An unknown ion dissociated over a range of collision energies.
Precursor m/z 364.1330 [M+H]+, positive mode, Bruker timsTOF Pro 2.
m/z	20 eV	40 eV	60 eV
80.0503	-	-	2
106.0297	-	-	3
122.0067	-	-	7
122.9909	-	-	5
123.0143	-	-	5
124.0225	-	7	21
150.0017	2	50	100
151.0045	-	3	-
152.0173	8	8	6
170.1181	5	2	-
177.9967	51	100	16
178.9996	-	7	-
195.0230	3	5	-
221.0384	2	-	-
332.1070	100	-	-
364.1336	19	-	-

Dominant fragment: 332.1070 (C16H18N3O3S+) at low energy, 150.0017 (C7H4NOS+) at high energy.
{"formula": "C17H21N3O4S", "smiles": "COC(=O)N1CCC(C(C)NC(=O)c2cnc(-c3ccco3)s2)CC1"}
